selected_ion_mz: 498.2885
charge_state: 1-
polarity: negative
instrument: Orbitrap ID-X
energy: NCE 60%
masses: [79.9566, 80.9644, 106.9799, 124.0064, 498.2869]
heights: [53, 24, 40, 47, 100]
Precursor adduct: [M-H]-. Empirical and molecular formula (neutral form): C26H45NO6S. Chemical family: Lipids and lipid-like molecules > Steroids and steroid derivatives > Bile acids, alcohols and derivatives. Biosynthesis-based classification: Terpenoids; Steroids; Cholane steroids. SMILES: CC(CCC(=O)NCCS(=O)(=O)O)C1CCC2C3C(O)CC4CC(O)CCC4(C)C3CCC12C. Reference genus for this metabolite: Homo.
